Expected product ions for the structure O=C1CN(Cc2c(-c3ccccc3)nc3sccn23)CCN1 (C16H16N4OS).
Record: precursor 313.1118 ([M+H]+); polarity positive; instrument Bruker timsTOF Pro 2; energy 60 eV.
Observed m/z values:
MEDIUM:
174.038,85.077 [C4H9N2+],173.030,91.055,103.055
TALL:
201.049 [C11H9N2S+],213.049 [C12H9N2S+],186.038
